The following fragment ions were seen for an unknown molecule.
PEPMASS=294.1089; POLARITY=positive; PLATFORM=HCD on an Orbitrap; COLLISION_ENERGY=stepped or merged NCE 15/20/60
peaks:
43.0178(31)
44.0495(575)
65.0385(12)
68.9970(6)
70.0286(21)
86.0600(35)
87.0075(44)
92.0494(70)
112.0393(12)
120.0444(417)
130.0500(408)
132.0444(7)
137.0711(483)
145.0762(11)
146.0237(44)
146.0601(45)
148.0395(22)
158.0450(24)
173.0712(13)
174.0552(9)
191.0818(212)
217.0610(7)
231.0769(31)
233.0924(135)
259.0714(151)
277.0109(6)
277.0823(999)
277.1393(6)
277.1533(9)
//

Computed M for [M+H]+: 294.1089 - 1.0073 = 293.1016
Entry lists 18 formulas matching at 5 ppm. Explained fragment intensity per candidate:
C12H21FNO2PS +0.5 ppm, 65%
C13H15N3O5 +1.5 ppm, 96%
C11H17F2N3O2S +2.3 ppm, 90%
C14H11N7O -3.0 ppm, 45%
C8H16ClN7O3 +4.5 ppm, 50%
The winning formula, C13H15N3O5, shows a +1.5 ppm deviation and RDBE 8.
Interpretation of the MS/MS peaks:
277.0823 C13H13N2O5+, loss of ammonia (H3N)
259.0714 C13H11N2O4+, loss of H5NO
233.0924 C12H13N2O3+, loss of CH3NO2
191.0818 C10H11N2O2+, loss of C3H5NO3
137.0711 C7H9N2O+, loss of C6H7NO4
130.0500 C5H8NO3+, loss of C8H8N2O2
120.0444 C7H6NO+, loss of C6H10N2O4
92.0494 C6H6N+, loss of C7H10N2O5
44.0495 C2H6N+, loss of C11H10N2O5
Substructure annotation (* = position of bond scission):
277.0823 *C(=O)c1ccccc1NC(=O)C(C)NC(=O)CC(=O)O
259.0714 *C(=O)CC(=O)NC(C)C(=O)Nc1ccccc1C(*)=O
191.0818 *C(C)C(=O)Nc1ccccc1C(N)=O
137.0711 *Nc1ccccc1C(N)=O
Name: 3-[[1-(2-carbamoylanilino)-1-oxopropan-2-yl]amino]-3-oxopropanoic acid; Formula: C13H15N3O5; SMILES: CC(NC(=O)CC(=O)O)C(=O)Nc1ccccc1C(N)=O
What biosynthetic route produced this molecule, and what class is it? Alkaloids / Anthranilic acid alkaloids
